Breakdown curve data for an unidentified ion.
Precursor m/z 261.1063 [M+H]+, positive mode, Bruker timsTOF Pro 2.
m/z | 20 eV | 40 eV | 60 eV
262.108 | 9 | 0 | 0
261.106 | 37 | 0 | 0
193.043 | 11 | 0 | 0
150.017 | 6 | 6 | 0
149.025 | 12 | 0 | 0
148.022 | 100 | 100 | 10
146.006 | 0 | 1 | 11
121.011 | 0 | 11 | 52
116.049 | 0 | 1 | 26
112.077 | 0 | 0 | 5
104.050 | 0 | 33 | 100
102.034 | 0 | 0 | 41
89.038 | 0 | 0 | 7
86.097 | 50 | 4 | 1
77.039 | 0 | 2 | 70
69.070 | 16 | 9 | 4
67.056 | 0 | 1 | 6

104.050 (C7H6N+) becomes the base peak at high energy, while 148.022 (C8H6NS+) holds that role at low energy.
Formula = C14H16N2OS
Smiles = N#Cc1cccc(SCC(=O)NCC2CCC2)c1
